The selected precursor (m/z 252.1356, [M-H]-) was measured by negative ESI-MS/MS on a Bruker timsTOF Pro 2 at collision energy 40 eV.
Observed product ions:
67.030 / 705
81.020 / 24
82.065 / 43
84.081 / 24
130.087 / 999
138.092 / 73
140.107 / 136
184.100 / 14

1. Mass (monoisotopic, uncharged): 253.1426
2. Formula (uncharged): C12H19N3O3
3. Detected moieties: carboxylic acid; amide; imidazole
4. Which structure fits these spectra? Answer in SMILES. CCC(C)C(NC(=O)CCn1ccnc1)C(=O)O
